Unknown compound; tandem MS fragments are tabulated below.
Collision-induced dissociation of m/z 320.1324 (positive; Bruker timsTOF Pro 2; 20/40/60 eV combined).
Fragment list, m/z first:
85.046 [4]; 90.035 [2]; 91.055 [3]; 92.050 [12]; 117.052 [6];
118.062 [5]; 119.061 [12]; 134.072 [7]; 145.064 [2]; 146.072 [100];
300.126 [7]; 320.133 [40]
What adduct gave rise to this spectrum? [M+H]+. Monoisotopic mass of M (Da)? 319.1245. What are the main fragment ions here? 300.126 C15H15FN5O+; 134.072 C7H8N3+; 119.061 C7H7N2+; 85.046 C5H6F+. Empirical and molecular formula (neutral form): C15H15F2N5O. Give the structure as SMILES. Cc1cnc2c(cnn2Cc2nc(C3CCC(F)(F)C3)no2)c1. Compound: 3-(3,3-difluorocyclopentyl)-5-({5-methyl-1H-pyrazolo[3,4-b]pyridin-1-yl}methyl)-1,2,4-oxadiazole.
